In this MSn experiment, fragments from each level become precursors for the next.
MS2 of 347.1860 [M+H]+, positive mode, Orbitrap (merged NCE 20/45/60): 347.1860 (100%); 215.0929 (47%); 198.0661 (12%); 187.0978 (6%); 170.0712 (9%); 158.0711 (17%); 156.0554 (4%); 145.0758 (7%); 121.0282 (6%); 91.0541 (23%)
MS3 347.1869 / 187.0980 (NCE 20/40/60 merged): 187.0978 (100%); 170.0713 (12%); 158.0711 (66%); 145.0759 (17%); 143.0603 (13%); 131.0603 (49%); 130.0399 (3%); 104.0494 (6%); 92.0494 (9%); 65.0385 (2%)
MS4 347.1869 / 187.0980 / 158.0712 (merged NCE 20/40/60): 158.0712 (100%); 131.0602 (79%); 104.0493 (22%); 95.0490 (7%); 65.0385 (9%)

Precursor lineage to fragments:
C21H23N4O+, minus C11H12O gives C10H11N4+, minus CH3N gives C9H8N3+
Molecular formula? C21H22N4O. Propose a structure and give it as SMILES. CC(CCc1ccccc1)N1CC(O)=C(c2nc3ccccc3[nH]2)C1=N.
